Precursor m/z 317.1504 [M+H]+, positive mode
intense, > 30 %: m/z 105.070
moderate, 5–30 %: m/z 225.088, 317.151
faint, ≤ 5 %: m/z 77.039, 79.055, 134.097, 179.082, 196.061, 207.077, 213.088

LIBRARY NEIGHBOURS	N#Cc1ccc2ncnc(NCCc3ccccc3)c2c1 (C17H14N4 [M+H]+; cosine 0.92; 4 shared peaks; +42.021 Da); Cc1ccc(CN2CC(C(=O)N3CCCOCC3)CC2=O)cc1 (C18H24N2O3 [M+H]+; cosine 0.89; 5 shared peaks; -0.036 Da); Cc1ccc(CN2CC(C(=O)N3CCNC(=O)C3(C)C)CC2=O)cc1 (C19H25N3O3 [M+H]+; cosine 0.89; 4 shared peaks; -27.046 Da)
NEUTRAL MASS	316.1423
CANDIDATE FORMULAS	C10H26ClN4O3P (+0.1 ppm), C17H26ClFS (+1.1 ppm), C17H20N2O4 (+2.6 ppm), C10H17FN8O3 (+7.5 ppm); 45 CHNOPSFCl formulas within 10 ppm
FORMULA	C17H20N2O4
RDBE	9
SMILES	c1cc(CN2CC(C(=O)NC3(C(=O)O)CC3)CC2=O)ccc1C
INSTRUMENT	Bruker timsTOF Pro 2
COLLISION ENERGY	20 eV
CCS	173.0
